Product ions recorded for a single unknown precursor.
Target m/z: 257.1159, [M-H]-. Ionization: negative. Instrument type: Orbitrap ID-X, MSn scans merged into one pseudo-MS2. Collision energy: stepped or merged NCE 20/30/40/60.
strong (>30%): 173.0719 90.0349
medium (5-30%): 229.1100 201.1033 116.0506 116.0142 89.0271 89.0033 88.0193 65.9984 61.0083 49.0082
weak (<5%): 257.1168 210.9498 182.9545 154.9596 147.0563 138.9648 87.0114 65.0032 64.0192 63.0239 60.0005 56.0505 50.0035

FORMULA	C12H14N6O
SMILES	CN(C(=O)c1ccc(-c2nn[nH]n2)cn1)C1CCC1
